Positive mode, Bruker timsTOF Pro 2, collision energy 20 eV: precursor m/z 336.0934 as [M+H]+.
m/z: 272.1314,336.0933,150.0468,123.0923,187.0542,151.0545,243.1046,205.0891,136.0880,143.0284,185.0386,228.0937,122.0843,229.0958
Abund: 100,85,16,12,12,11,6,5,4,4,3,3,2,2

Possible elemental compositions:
C14H14FN5O2S (+2.7 ppm), C10H23Cl2N3O3S (+7.2 ppm), C8H19ClFN5O4S (+9.2 ppm), C13H13F4N3O3 (-9.5 ppm); 81 CHNOPSFCl formulas within 10 ppm
Assigned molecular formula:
C14H14FN5O2S
Assigned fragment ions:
187.0542 C7H11N2O2S+; 185.0386 C7H9N2O2S+; 150.0468 C7H5FN3+
Which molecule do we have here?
3-cyclopropyl-N-(4-fluoro-1H-indazol-3-yl)-1-methyl-1H-pyrazole-5-sulfonamide
Report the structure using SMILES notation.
Cn1nc(C2CC2)cc1S(=O)(=O)Nc1n[nH]c2cccc(F)c12
